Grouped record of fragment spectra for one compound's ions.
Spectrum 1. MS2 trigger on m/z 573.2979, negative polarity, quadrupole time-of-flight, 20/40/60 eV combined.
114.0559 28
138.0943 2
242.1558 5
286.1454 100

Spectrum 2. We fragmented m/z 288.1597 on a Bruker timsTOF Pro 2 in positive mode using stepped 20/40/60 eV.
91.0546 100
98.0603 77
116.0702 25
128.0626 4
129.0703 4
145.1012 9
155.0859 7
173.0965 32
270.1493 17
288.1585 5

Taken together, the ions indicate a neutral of 287.1526 from 573.2979 as [2M-H]-, 287.1524 from 288.1597 as [M+H]+.
1. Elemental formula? C17H21NO3
2. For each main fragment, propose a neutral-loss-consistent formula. from the [M+H]+ precursor, 270.1493 C17H20NO2+; 173.0965 C12H13O+; 116.0702 C5H10NO2+; 98.0603 C5H8NO+; 91.0546 C7H7+
3. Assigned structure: O=C(CC1CC(c2ccccc2)C1)NC1CC(C(=O)O)C1
4. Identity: (1s,3s)-3-[2-(3-phenylcyclobutyl)acetamido]cyclobutane-1-carboxylic acid
